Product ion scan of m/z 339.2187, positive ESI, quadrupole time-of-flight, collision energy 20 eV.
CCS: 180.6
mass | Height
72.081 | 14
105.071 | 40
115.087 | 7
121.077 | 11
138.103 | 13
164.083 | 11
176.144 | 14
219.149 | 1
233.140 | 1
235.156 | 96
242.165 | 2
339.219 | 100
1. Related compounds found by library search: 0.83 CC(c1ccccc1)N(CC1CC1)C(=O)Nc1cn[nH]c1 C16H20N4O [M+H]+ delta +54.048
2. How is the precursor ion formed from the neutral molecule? [M+H]+
3. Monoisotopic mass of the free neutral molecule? 338.2107
4. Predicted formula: C20H26N4O
5. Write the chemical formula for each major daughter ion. 235.156 C12H19N4O+; 176.144 C12H18N+; 105.071 C8H9+
6. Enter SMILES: CC(c1ccccc1)N(CC1CC1)C(=O)NC1CCc2[nH]ncc2C1
